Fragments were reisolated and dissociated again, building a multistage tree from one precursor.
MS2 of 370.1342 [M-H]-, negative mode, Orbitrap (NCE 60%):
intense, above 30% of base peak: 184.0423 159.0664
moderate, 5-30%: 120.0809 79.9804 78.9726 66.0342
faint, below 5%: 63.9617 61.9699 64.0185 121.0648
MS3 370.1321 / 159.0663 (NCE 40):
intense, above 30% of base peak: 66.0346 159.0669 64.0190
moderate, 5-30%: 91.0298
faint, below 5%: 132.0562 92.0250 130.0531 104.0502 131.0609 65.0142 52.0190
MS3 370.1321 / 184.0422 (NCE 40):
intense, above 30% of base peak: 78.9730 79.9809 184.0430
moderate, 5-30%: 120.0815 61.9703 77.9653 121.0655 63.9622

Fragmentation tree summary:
C18H20N5O2S-, minus C12H12NO gives C6H8N4OS-
Formula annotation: C18H21N5O2S. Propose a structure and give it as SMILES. c1cc(C)c(S(=O)(=O)NCCNc2ccc(-n3cccc3)nn2)cc1C. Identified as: N-(2-((6-(1H-pyrrol-1-yl)pyridazin-3-yl)amino)ethyl)-2,5-dimethylbenzenesulfonamide.
